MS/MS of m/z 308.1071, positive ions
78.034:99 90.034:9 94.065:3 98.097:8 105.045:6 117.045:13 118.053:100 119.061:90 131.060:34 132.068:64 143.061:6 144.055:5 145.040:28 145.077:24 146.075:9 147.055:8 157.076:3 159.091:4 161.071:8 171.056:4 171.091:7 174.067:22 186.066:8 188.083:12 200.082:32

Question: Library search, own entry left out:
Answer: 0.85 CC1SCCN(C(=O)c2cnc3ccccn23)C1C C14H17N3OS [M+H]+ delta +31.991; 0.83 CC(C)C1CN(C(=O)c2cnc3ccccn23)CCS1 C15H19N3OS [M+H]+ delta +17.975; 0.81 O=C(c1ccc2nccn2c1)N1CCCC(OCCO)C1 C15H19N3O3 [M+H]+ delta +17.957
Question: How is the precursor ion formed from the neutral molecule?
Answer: [M+H]+
Question: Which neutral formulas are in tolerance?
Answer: C14H17N3O3S (+2.5 ppm), C11H15F6NO2 (-2.8 ppm), C17H13F4N (+4.6 ppm), C9H18ClN7OS (+5.3 ppm), C8H17ClF3N5O2 (-8.0 ppm); 45 CHNOPSFCl formulas within 10 ppm
Question: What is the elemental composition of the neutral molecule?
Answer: C14H17N3O3S
Question: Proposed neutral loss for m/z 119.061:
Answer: C7H11NO3S
Question: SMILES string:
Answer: CC1(C)CN(C(=O)c2cnc3ccccn23)CCS1(=O)=O
Question: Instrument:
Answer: Bruker timsTOF Pro 2
Question: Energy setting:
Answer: 60 eV
Question: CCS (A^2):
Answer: 170.6
